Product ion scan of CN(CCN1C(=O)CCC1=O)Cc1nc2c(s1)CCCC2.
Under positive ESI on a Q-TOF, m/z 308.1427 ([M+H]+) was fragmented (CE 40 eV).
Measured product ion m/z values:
m/z: 169.097 Int.: 6,
m/z: 152.053 Int.: 100,
m/z: 126.055 Int.: 22,
m/z: 119.073 Int.: 2,
m/z: 111.026 Int.: 5
Ion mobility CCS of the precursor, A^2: 168.6
